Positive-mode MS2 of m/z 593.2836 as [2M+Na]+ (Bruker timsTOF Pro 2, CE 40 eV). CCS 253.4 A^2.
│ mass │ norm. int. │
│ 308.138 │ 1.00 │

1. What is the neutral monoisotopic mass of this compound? 285.1477
2. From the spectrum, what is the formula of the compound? C16H19N3O2
3. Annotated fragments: 308.138 C16H19N3NaO2+
